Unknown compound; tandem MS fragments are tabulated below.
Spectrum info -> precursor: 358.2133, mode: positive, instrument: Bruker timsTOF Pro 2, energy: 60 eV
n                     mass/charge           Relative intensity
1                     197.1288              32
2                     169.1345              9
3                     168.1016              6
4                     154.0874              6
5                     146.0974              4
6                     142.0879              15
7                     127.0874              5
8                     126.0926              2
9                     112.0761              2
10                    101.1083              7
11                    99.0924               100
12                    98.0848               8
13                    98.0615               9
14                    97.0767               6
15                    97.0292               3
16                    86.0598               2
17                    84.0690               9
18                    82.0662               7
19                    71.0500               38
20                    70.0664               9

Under [M+H]+, neutral M equals 358.2133 - 1.0073 = 357.2060 Da.
Within 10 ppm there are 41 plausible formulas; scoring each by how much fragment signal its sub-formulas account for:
C17H28FN3O4 -1.0 ppm, 100%
C20H27N3O3 +2.2 ppm, 100%
C14H28N7O2P +5.1 ppm, 100%
Coverage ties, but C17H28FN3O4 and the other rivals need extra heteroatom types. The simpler C20H27N3O3 is right (+2.2 ppm; RDBE 9).
Going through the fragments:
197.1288 C10H17N2O2+, loss of C10H11NO
169.1345 C9H17N2O+, loss of C11H11NO2
142.0879 C7H12NO2+, loss of C13H16N2O
99.0924 C5H11N2+, loss of C15H17NO3
98.0848 C5H10N2+, loss of C15H18NO3
98.0615 C5H8NO+, loss of C15H20N2O2
84.0690 C4H8N2+, loss of C16H20NO3
71.0500 C4H7O+, loss of C16H21N3O2
70.0664 C4H8N+, loss of C16H20N2O3
The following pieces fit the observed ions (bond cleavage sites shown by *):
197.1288 *CN1CCN(C(=O)C2CCCO2)CC1
99.0924 *CN1CCN(*)CC1
98.0848 *CN1CCN(*)CC1
84.0690 *N1CCN(*)CC1
Conclusion: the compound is O=C(CN1CCN(C(=O)C2CCCO2)CC1)N1CCc2ccccc2C1, formula C20H27N3O3.
